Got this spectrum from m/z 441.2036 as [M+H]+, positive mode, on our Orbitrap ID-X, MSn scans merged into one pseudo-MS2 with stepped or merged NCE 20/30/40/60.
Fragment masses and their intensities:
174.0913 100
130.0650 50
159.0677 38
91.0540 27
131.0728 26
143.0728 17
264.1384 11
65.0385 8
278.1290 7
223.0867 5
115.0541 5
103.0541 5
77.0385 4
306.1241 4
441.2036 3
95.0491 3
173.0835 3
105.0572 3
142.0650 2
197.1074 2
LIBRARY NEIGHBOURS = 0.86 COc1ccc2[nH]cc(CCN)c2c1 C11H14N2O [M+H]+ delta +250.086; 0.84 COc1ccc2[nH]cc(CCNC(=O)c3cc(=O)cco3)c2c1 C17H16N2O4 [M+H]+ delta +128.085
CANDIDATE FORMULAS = C25H24N6O2 (+0.6 ppm), C19H30Cl2N8 (-1.6 ppm), C11H27F3N8O7 (+1.9 ppm), C14H27ClF2N10O2 (-2.7 ppm), C21H32N2O6S (-4.1 ppm); 80 CHNOPSFCl formulas within 5 ppm
FORMULA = C25H24N6O2
FRAGMENTS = 174.0913 C11H12NO+; 130.0650 C9H8N+; 91.0540 C7H7+
GROUPS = amide, methoxy, benzene ring, indole
SMILES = COc1ccc2[nH]cc(CCNC(=O)c3nnn(Cc4ccccc4)c3-n3cccc3)c2c1
